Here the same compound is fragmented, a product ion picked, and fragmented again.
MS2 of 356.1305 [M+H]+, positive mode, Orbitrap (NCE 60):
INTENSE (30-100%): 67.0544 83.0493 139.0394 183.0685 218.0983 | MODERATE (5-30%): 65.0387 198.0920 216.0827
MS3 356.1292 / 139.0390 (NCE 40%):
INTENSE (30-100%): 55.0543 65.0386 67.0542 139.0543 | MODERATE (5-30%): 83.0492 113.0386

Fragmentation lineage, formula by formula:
C20H19FNO4+, minus C13H12FNO gives C7H7O3+
Which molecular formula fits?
C20H18FNO4
Any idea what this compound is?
Vidofludimus
Canonical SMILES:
COc1cccc(-c2ccc(NC(=O)C3=C(C(=O)O)CCC3)c(F)c2)c1
